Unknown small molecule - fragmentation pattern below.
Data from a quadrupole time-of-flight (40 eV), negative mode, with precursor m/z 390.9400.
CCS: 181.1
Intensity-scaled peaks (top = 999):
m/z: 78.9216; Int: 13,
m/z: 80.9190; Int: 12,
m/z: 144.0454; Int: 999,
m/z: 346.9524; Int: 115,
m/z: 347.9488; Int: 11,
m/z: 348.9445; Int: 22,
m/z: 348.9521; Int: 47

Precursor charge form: [M-H]-. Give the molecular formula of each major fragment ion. 346.9524 C14H8BrN2O2S-. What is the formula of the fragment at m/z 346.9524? C14H8BrN2O2S-. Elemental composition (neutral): C15H9BrN2O4S. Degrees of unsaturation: 12. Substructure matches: carboxylic acid, phenol, benzene ring, thiophene, pyrimidine, aryl bromide. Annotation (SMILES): O=C(O)c1cc(C=Cc2nc3sc(Br)cc3c(=O)[nH]2)ccc1O.
